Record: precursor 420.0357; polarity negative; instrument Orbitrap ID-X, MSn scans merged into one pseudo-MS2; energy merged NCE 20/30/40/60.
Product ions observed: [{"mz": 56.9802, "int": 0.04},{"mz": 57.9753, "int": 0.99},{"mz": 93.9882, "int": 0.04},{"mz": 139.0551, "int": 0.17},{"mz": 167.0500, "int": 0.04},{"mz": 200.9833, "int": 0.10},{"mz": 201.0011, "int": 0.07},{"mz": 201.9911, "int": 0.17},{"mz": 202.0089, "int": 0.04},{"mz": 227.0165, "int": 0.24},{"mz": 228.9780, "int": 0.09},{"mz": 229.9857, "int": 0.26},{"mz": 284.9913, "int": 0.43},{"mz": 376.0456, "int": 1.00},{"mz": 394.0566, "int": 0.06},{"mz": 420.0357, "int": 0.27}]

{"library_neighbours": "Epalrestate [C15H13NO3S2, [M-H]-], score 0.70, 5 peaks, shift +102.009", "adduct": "[M-H]-", "candidate_formulas": "C17H8ClN9O3 (-2.1 ppm), C13H19Cl2F2N3O4S (-2.8 ppm), C22H15NO4S2 (-3.0 ppm), C10H14ClF2N5O9 (-4.4 ppm); 140 CHNOPSFCl formulas within 5 ppm", "formula": "C22H15NO4S2", "fragments": "376.0456 C21H14NO2S2-, 284.9913 C14H7NO2S2-, 227.0165 C13H7O2S-, 139.0551 C11H7-, 57.9753 CNS-", "name": "Leukadherin-1", "smiles": "O=C(O)c1ccc(-c2ccc(C=C3SC(=S)N(Cc4ccccc4)C3=O)o2)cc1"}
